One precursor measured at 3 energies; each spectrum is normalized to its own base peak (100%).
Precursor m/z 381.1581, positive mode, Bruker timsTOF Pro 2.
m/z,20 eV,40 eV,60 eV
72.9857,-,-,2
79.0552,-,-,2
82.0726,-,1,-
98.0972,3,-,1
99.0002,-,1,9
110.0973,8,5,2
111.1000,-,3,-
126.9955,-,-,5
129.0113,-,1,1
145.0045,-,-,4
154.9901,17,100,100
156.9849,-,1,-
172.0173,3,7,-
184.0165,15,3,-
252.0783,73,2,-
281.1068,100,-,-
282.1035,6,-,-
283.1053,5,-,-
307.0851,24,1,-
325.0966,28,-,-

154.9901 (C7H4ClO2+) becomes the base peak at high energy, while 281.1068 (C14H18ClN2O2+) holds that role at low energy.
Adduct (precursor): [M+H]+. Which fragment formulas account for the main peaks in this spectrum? 325.0966 C15H18ClN2O4+; 307.0851 C15H16ClN2O3+; 281.1068 C14H18ClN2O2+; 252.0783 C13H15ClNO2+; 184.0165 C8H7ClNO2+; 154.9901 C7H4ClO2+. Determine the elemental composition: C19H25ClN2O4. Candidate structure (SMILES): CC(C)(C)OC(=O)N1CCC2(CC1)CCN2C(=O)c1ccc(O)c(Cl)c1. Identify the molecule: tert-butyl 1-(3-chloro-4-hydroxybenzoyl)-1,7-diazaspiro[3.5]nonane-7-carboxylate.
